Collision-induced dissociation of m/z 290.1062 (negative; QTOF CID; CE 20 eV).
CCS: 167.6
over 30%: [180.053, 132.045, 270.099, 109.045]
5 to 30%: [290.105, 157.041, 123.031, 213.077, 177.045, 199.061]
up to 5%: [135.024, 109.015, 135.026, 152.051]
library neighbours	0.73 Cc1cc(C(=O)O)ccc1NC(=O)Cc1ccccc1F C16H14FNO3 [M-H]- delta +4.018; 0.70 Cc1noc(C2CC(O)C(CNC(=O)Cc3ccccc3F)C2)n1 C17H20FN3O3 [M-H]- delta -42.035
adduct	[M-H]-
formula	C13H14FN5O2
smiles	CNC(=O)Cn1cnc(NC(=O)Cc2ccccc2F)n1
